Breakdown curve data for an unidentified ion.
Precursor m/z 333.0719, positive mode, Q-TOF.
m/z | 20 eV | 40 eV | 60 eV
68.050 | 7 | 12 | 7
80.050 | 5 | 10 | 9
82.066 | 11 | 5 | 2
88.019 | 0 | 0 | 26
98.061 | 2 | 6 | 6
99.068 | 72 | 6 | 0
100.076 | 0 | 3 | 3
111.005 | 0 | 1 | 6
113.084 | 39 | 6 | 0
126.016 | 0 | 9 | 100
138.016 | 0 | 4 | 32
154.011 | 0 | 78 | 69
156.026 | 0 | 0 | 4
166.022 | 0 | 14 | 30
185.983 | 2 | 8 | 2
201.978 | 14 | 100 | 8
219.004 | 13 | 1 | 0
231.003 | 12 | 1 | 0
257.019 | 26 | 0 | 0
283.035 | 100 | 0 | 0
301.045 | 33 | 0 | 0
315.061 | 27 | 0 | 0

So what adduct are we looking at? [M+H]+
Which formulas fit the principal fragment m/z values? 315.061 C13H13F2N2O3S+, 301.045 C12H11F2N2O3S+, 283.035 C12H9F2N2O2S+, 257.019 C10H7F2N2O2S+, 231.003 C8H5F2N2O2S+, 219.004 C7H5F2N2O2S+, 201.978 C7H2F2NO2S+, 138.016 C7H2F2N+
Which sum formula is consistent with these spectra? C13H14F2N2O4S
Best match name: 3,5-difluoro-4-{[(2S,4R)-2-(hydroxymethyl)-4-methoxypyrrolidin-1-yl]sulfonyl}benzonitrile
Which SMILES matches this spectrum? COC1CC(CO)N(S(=O)(=O)c2c(F)cc(C#N)cc2F)C1
